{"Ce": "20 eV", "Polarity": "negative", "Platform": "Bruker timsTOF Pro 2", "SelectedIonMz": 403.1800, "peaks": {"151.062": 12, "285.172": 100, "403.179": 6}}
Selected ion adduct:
[M-H]-
Identify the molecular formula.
C20H28N4O3S
Degrees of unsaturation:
9
Connectivity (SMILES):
Cc1cccc(C(C)(C)NCC(=O)Nc2cc(C)nn2C2CCS(=O)(=O)C2)c1
